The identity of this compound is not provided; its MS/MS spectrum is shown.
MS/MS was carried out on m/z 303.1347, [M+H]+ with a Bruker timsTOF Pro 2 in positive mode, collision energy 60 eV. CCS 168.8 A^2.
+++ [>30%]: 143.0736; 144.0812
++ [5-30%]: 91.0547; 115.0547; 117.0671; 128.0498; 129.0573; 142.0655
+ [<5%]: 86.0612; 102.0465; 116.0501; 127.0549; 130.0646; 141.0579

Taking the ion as [M+H]+, the neutral mass is 303.1347 - 1.0073 = 302.1274 Da.
Elemental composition C16H18N2O4 (+2.5 ppm, RDBE 9), picked from 40 formulas within 10 ppm.
Peak-by-peak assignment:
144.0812 C10H10N+, loss of C6H9NO4
143.0736 C10H9N+, loss of C6H10NO4
142.0655 C10H8N+, loss of C6H11NO4
129.0573 C9H7N+, loss of C7H12NO4
128.0498 C9H6N+, loss of C7H13NO4
115.0547 C9H7+, loss of C7H12N2O4
Likely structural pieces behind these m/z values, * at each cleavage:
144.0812 *Cc1c[nH]c2cc(C)ccc12
143.0736 *Cc1c[nH]c2cc(C)ccc12
142.0655 *Cc1c[nH]c2cc(C)ccc12
129.0573 *c1c[nH]c2cc(C)ccc12
Our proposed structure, Cc1ccc2c(CC(=O)N3CCOC(C(=O)O)C3)c[nH]c2c1, matches the formula C16H18N2O4.
